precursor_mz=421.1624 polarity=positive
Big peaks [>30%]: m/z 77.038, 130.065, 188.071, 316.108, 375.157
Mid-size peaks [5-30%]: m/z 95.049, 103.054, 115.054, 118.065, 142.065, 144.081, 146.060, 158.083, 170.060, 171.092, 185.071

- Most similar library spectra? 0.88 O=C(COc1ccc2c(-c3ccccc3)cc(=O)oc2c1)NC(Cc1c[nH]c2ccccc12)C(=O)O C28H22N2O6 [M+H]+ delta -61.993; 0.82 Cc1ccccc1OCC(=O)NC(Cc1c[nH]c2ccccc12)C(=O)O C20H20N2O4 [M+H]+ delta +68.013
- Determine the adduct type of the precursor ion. [M+H]+
- Exact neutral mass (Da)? 420.1546
- Best-fit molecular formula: C21H20N6O4
- Proposed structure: Cn1nnc(-c2ccc(OCC(=O)NC(Cc3c[nH]c4ccccc34)C(=O)O)cc2)n1
- MS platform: Orbitrap ID-X, MSn scans merged into one pseudo-MS2
- Which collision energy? NCE 20/30/40/60 merged
